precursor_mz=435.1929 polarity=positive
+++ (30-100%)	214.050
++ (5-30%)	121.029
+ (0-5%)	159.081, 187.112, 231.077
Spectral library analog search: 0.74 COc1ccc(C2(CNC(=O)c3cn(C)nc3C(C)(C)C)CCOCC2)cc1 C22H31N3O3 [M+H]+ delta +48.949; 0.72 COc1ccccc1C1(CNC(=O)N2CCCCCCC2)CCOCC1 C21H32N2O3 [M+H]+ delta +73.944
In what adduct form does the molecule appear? [M+H]+
Q: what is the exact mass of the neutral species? 434.1842
Formulas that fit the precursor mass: C14H29ClF2N6O5 (0.0 ppm), C12H32Cl2N10OS (-0.5 ppm), C16H31N6O4PS (-2.0 ppm), C25H26N2O5 (+3.3 ppm); 86 CHNOPSFCl formulas within 5 ppm
What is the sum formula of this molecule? C25H26N2O5
Which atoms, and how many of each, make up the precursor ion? C25H27N2O5+
Please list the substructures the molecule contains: amide; methoxy; benzene ring; furan
Elucidated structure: C1CC(CNC(=O)c2ccc(NC(=O)c3ccco3)cc2)(c2ccc(OC)cc2)CCO1
Name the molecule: JW 55
MS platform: Orbitrap ID-X
CE: NCE 30
